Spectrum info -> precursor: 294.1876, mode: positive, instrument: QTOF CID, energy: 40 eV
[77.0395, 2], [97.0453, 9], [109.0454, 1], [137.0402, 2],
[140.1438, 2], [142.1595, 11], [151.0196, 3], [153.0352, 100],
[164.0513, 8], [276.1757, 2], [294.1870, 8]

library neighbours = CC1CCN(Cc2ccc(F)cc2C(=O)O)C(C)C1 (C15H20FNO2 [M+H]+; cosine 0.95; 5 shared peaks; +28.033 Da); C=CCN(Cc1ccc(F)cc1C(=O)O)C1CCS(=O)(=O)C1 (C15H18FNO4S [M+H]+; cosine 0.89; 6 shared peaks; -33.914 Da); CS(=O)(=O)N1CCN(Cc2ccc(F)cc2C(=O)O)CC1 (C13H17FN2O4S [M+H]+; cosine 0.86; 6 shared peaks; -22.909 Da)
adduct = [M+H]+
candidate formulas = C10H24FN7S (+1.8 ppm), C17H24FNO2 (+4.1 ppm), C20H23NO (+8.0 ppm); 10 CHNOPSFCl formulas within 10 ppm
formula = C17H24FNO2
smiles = CC(C)C1(C)CCN(Cc2ccc(F)cc2C(=O)O)CC1
name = 5-fluoro-2-{[4-methyl-4-(propan-2-yl)piperidin-1-yl]methyl}benzoic acid
